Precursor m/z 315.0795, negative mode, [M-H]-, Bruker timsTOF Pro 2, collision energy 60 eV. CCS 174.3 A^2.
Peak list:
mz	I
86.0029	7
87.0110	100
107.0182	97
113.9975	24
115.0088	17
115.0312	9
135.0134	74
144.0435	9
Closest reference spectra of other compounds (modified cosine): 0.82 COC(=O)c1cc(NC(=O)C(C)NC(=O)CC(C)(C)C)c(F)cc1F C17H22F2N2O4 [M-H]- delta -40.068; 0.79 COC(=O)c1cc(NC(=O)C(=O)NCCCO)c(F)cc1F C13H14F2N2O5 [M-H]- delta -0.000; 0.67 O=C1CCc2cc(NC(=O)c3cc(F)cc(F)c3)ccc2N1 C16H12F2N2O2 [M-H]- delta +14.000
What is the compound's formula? C13H14F2N2O5
Peak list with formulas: 107.0182 C6H2FN-
For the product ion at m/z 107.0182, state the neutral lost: C7H11FNO5
Molecular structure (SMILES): COC(=O)c1cc(NC(=O)C(=O)NCC(C)O)c(F)cc1F
What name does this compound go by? methyl 2,4-difluoro-5-{[(2-hydroxypropyl)carbamoyl]formamido}benzoate
